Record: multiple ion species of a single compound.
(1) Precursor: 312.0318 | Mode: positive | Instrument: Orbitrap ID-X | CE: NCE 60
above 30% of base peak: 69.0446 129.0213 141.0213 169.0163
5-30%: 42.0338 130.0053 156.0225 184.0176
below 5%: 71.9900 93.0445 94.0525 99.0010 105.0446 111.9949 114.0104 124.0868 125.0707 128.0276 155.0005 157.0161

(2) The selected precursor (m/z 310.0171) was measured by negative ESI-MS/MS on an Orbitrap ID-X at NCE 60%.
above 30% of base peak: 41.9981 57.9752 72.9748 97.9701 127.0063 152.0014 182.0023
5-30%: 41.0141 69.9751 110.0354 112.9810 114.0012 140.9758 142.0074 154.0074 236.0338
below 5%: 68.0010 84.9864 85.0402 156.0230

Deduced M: 311.0245 from 312.0318 as [M+H]+, 311.0244 from 310.0171 as [M-H]-.
{"formula": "C11H10ClN5O2S", "fragments": "from the [M+H]+ precursor, 184.0176 C6H6N3O2S+, 169.0163 C7H6ClN2O+, 156.0225 C5H6N3OS+, 141.0213 C6H6ClN2+, 129.0213 C5H6ClN2+", "smiles": "Cc1n[nH]c(SCC(=O)Nc2ccc(Cl)cn2)nc1=O"}
